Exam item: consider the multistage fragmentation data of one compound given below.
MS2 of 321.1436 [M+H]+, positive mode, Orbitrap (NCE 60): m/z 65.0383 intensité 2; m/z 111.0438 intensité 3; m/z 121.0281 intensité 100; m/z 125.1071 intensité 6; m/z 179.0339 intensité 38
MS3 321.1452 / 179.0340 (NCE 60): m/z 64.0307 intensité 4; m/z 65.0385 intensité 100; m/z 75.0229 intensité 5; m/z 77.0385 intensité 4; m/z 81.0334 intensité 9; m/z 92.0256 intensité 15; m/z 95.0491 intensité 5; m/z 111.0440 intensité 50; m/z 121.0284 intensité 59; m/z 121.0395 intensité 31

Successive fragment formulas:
C16H21N2O5+, minus C7H14N2O gives C9H7O4+
What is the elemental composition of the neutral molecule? C16H20N2O5
In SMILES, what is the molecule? NC(=O)C1CCCC(NC(=O)c2ccc(OCC(=O)O)cc2)C1
